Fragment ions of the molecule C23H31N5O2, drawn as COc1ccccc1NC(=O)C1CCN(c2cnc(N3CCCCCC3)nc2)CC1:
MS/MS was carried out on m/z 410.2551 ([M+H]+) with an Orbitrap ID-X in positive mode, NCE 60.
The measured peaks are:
55.054=20 69.069=20 124.075=12 125.107=14 135.091=74 136.099=13 163.086=12 167.118=29 178.133=21 189.113=18 191.129=12 196.144=11 203.129=35 205.145=44 217.108=11 217.145=14 219.160=13 259.191=100 283.051=27 287.187=53
